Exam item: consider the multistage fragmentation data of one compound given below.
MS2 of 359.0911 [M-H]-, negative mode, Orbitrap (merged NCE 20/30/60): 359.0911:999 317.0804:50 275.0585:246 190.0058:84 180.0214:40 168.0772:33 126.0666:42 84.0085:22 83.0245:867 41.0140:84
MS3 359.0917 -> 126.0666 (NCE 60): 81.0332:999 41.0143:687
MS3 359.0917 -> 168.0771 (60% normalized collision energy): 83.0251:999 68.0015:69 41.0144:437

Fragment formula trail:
C17H16ClN4O3- -(C12H8ClNO2)-> C5H8N3O-
C17H16ClN4O3- -(C10H6ClNO)-> C7H10N3O2-
Formula	C17H17ClN4O3
Smiles	Cc1nc(C2CN(C(=O)Cc3c[nH]c4ccc(Cl)cc34)CCO2)no1
